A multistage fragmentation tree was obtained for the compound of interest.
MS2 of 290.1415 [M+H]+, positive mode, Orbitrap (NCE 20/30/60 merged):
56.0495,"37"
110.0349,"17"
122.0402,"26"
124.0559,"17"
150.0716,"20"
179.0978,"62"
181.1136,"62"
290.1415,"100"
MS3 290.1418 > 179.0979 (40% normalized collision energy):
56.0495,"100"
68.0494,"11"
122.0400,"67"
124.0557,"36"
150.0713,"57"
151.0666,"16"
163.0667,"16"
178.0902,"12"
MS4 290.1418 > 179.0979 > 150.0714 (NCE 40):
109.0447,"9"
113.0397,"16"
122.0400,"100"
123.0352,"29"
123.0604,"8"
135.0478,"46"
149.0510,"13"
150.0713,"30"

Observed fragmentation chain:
C14H17FN5O+ -(C4H5N3O)-> C10H12FN2+ -(CH3N)-> C9H9FN+
{"formula": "C14H16FN5O", "smiles": "O=C(Cn1cncn1)N1CCN(c2ccccc2F)CC1"}
